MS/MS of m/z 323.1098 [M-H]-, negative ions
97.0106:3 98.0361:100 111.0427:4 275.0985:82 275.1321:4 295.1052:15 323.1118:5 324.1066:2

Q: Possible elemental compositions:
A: C13H17FN6OS (+0.7 ppm), C15H17F5O2 (+6.8 ppm), C17H21FO3S (-7.6 ppm); 58 CHNOPSFCl formulas within 10 ppm
Q: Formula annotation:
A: C13H17FN6OS
Q: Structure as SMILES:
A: O=C(Cn1cnnn1)NCC1CC(F)CN1Cc1cccs1
Q: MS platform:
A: Bruker timsTOF Pro 2
Q: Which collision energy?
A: 20 eV
Q: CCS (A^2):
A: 184.9
